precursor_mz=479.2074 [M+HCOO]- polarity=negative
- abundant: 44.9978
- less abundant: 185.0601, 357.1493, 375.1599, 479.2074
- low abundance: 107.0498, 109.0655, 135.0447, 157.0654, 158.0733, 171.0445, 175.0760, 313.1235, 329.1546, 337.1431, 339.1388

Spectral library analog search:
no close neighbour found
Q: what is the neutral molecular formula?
C24H31FO6
Molecule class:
Hydroxysteroids
What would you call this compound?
flunisolide
Structure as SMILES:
CC1(C)OC2CC3C4CC(F)C5=CC(=O)C=CC5(C)C4C(O)CC3(C)C2(C(=O)CO)O1
Which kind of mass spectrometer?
Orbitrap ID-X
CE:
NCE 20/30/60 merged
